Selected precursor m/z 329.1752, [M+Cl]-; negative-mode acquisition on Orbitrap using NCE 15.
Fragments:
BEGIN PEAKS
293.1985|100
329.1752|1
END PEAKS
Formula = C15H26N4O2
Groups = amide, methoxy
Smiles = CCC(CC)(CNC(=O)C1(Cc2cn[nH]n2)CCC1)OC
